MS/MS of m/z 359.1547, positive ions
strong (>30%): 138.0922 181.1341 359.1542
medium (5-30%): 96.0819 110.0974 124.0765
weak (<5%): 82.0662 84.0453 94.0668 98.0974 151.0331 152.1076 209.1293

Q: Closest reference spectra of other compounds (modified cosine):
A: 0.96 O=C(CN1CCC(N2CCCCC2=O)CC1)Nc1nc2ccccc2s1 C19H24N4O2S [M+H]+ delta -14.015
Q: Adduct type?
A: [M+H]+
Q: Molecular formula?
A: C18H22N4O2S
Q: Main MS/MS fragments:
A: 181.1341 C10H17N2O+, 138.0922 C8H12NO+, 124.0765 C7H10NO+, 110.0974 C7H12N+, 96.0819 C6H10N+
Q: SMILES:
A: O=C(CN1CCC(N2CCCC2=O)CC1)Nc1nc2ccccc2s1
Q: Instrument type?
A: Bruker timsTOF Pro 2
Q: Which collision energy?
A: stepped 20/40/60 eV
Q: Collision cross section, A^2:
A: 185.2
